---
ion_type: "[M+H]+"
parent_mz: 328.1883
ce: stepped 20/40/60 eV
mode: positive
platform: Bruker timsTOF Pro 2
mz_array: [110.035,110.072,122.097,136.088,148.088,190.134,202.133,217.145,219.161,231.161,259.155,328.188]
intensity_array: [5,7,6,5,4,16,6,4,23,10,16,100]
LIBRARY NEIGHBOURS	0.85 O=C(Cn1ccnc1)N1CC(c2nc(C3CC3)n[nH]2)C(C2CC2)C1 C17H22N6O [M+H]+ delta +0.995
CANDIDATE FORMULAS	C14H30ClNO5 (-0.7 ppm), C16H21N7O (+0.8 ppm), C13H27F2N3O2S (+5.6 ppm); 29 CHNOPSFCl formulas within 10 ppm
FORMULA	C16H21N7O
FRAGMENTS	259.155 C14H19N4O+; 219.161 C12H19N4+; 190.134 C11H16N3+
RDBE	10
GROUPS	amide, pyrrolidine
SMILES	O=C(Cn1cncn1)N1CC(c2nc(C3CC3)n[nH]2)C(C2CC2)C1
